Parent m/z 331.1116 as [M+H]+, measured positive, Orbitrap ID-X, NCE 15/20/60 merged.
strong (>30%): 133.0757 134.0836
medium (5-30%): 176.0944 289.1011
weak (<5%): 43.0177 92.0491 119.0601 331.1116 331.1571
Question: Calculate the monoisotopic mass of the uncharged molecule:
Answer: 330.1038
Question: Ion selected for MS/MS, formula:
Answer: C17H19N2O3S+
Question: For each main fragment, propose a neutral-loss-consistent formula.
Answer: 176.0944 C10H12N2O+; 134.0836 C8H10N2+; 133.0757 C8H9N2+
Question: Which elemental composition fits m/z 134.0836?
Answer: C8H10N2+
Question: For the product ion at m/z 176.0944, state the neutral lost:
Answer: C7H7O2S
Question: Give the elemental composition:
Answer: C17H18N2O3S
Question: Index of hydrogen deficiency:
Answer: 10
Question: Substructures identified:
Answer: amide, aniline nitrogen, sulfonamide, benzene ring
Question: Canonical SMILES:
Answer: CC(=O)N1CCN(S(=O)(=O)c2ccc(C)cc2)c2ccccc21
